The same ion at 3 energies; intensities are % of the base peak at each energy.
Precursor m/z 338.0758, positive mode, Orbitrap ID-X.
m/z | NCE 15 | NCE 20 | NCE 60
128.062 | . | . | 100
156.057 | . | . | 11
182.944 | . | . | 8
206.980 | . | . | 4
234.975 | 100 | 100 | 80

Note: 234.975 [C11H8BrO+] is the top peak at low CE, replaced by 128.062 [C10H8+] once the energy is high.
Q: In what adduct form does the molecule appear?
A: [M+H]+
Q: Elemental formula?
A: C16H20BrNO2
Q: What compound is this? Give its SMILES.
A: CCOCCCNCc1ccc(-c2ccc(Br)cc2)o1
